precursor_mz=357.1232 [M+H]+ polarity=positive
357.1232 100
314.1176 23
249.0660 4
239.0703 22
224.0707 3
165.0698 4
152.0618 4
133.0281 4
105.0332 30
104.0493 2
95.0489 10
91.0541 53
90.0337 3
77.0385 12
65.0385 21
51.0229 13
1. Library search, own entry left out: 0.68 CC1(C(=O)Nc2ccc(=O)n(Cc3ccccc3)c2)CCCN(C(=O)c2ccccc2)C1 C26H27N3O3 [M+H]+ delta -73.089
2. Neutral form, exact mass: 356.1161
3. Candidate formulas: C22H16N2O3 (-0.5 ppm), C12H14F2N8O3 (+0.6 ppm), C9H19Cl2FN10 (+1.1 ppm), C19H20ClF3O (+1.3 ppm), C14H20N4O5S (+1.4 ppm); 49 CHNOPSFCl formulas within 5 ppm
4. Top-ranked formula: C22H16N2O3
5. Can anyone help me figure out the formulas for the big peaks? 105.0332 C7H5O+; 91.0541 C7H7+; 77.0385 C6H5+
6. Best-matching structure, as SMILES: O=C(OCc1ccccc1)c1cccc(-c2nnc(-c3ccccc3)o2)c1
7. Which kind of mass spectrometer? Orbitrap ID-X, MSn scans merged into one pseudo-MS2
8. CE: merged NCE 20/40/45/60
